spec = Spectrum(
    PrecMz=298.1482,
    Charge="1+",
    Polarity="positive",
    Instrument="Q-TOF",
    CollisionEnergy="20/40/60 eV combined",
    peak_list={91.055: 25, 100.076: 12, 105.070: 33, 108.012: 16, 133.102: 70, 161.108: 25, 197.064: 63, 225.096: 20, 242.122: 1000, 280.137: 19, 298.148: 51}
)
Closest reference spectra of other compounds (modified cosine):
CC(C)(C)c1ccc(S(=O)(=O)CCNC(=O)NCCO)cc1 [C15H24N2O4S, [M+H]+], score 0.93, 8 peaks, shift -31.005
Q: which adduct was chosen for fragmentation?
[M+H]+
Which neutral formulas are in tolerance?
C8H23N7OS2 (+1.3 ppm), C15H23NO3S (+3.6 ppm), C13H25F2NS2 (+4.3 ppm); 20 CHNOPSFCl formulas within 10 ppm
Based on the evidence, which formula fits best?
C15H23NO3S
Assign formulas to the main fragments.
242.122 C12H20NO2S+, 197.064 C10H13O2S+, 133.102 C10H13+
In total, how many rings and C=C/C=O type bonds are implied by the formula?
5
Connectivity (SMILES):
CCC(=O)NCCS(=O)(=O)c1ccc(C(C)(C)C)cc1
